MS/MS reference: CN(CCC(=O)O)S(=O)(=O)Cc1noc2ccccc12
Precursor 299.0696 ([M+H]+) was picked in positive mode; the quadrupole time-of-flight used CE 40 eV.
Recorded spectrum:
1) 77.0397 / 0.46
2) 102.0347 / 0.22
3) 104.0504 / 0.26
4) 105.0337 / 0.11
5) 116.0714 / 0.04
6) 130.0400 / 0.04
7) 132.0451 / 1.00
8) 150.0554 / 0.02
9) 175.0875 / 0.06
